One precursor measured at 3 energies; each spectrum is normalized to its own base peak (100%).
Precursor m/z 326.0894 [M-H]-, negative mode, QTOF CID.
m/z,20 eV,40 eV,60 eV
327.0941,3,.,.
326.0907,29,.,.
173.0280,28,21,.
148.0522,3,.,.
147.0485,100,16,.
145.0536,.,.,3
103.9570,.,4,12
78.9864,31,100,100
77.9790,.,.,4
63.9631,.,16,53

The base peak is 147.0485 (C6H11O2S-) when the collision energy is low and 78.9864 (CH3O2S-) when it is high.
Composition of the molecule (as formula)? C15H21NO3S2
Report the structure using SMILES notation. CSCc1ccc(NC(=O)CS(=O)(=O)C2CCCC2)cc1
